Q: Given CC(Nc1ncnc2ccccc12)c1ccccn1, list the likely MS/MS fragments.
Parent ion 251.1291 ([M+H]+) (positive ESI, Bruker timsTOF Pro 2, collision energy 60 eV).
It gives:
abundant, >30%: 78.0346,102.0344,106.0661,129.0453 | less abundant, 5-30%: 77.0390,92.0497,119.0606,146.0724 | low abundance, <5%: 74.0157,75.0238,76.0196,79.0552,80.0498
Ion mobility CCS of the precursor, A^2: 155.8
